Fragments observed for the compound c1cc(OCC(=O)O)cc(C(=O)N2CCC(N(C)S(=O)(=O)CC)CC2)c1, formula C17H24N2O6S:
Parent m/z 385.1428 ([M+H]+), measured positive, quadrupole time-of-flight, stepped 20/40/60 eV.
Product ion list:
(77.0386 4) "C6H5+" | (81.0335 2) "C5H5O+" | (92.0258 3) "C6H4O+" | (93.0332 6) "C6H5O+" | (105.0336 4) "C7H5O+" | (109.0284 10) | (121.0285 4) "C7H5O2+" | (151.0392 16) "C8H7O3+" | (165.0551 5) "C9H9O3+" | (179.0345 100) "C9H7O4+" | (220.0610 4) "C11H10NO4+" | (262.1077 29) "C14H16NO4+" | (385.1425 30) "C17H25N2O6S+"
CCS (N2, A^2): 181.8
